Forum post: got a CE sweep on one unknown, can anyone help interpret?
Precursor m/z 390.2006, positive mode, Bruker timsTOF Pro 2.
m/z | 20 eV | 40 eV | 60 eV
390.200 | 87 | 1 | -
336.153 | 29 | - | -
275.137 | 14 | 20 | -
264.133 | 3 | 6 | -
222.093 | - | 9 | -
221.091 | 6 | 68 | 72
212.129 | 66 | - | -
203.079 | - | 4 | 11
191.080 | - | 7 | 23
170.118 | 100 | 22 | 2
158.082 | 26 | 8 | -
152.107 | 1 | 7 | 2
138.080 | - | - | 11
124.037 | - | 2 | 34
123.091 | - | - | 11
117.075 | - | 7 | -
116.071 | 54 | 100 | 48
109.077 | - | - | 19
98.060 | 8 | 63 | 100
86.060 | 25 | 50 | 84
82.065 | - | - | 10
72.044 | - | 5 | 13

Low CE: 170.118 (C9H16NO2+) most intense. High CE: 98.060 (C5H8NO+) most intense.
1. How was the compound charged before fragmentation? [M+H]+
2. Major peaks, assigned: 336.153 C14H21F3N3O3+; 221.091 C9H12F3N2O+; 212.129 C11H18NO3+; 203.079 C9H10F3N2+; 191.080 C8H10F3N2+; 170.118 C9H16NO2+; 158.082 C7H12NO3+; 123.091 C7H11N2+
3. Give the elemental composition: C18H26F3N3O3
4. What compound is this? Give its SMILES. Cc1nn(CC(F)(F)F)c(C)c1C1COCCN1C(=O)CCOCC1CC1
5. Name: 3-(cyclopropylmethoxy)-1-{3-[3,5-dimethyl-1-(2,2,2-trifluoroethyl)-1H-pyrazol-4-yl]morpholin-4-yl}propan-1-one
